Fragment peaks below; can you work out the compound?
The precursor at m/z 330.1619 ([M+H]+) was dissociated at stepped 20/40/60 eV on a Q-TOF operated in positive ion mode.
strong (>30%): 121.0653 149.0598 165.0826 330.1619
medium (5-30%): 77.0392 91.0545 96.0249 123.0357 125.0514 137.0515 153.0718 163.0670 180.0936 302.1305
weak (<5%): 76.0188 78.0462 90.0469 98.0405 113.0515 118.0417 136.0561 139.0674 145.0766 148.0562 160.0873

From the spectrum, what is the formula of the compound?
C18H20FN3O2
SMILES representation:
COC(=O)c1ccc(CNC2CCN(c3ncccc3F)C2)cc1
Identify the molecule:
methyl 4-({[1-(3-fluoropyridin-2-yl)pyrrolidin-3-yl]amino}methyl)benzoate
